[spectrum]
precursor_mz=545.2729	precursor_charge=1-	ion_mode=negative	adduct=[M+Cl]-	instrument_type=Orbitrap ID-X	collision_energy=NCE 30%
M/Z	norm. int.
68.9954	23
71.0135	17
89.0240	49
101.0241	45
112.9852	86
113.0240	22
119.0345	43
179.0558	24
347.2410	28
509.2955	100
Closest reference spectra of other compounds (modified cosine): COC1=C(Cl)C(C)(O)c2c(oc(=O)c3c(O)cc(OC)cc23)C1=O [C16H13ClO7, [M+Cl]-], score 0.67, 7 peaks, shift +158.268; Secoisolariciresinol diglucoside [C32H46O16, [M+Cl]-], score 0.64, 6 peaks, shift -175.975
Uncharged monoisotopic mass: 510.3040
Molecular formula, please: C24H46O11
Parent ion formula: C24H46ClO11-
Candidate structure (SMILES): CCCCCCCCCCCCOC1OC(CO)C(OC2OC(CO)C(O)C(O)C2O)C(O)C1O
